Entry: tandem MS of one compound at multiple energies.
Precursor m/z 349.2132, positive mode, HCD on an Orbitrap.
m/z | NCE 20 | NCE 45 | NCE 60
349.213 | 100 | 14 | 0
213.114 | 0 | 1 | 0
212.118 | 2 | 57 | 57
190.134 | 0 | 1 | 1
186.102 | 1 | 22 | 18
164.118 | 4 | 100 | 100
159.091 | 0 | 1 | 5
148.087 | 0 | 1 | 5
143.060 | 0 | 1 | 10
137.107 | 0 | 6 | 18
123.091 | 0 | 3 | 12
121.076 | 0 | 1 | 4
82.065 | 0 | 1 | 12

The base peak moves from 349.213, C20H25N6+, at the lowest energy to 164.118, C9H14N3+, at the highest.
Selected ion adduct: [M+H]+
What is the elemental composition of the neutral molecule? C20H24N6
Molecule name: 2-methyl-3-[4-(2,5,6-trimethylpyrimidin-4-yl)piperazin-1-yl]quinoxaline
Suggested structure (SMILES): Cc1nc(C)c(C)c(N2CCN(c3nc4ccccc4nc3C)CC2)n1
